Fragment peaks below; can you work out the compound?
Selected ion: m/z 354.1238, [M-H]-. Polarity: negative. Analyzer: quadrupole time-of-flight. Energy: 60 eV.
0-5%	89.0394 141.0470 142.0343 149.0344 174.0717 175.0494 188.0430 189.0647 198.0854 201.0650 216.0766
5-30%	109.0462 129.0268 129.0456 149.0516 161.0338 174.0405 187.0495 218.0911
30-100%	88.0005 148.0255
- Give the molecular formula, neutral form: C17H17F4N3O
- Which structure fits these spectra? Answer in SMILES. Cc1ccc(C(=O)N2CCCC(c3ncc(C(F)(F)F)[nH]3)C2)cc1F
